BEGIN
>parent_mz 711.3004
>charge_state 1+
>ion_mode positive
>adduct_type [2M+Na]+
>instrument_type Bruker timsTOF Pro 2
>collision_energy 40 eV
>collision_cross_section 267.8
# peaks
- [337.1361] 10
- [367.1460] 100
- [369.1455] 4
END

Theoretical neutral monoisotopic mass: 344.1558. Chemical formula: C19H24N2O2S.
